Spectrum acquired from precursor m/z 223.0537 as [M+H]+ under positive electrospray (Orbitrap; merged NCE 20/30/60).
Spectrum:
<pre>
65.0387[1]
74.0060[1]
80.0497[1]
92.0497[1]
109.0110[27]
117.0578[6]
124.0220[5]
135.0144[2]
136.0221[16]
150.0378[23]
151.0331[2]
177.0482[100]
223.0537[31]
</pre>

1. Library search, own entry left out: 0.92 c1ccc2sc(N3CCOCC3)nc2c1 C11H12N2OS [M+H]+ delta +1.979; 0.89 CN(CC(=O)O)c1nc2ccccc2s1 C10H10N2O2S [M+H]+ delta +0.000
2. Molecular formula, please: C10H10N2O2S
3. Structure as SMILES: Cc1nc(-c2cc(C(=O)O)n(C)c2)cs1
